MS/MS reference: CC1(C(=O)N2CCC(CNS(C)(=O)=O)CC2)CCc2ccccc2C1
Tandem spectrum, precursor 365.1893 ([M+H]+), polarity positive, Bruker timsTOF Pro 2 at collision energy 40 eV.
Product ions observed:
91.056 34
98.097 27
117.071 118
130.078 23
143.086 25
145.102 999
193.102 60
CCS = 183.2
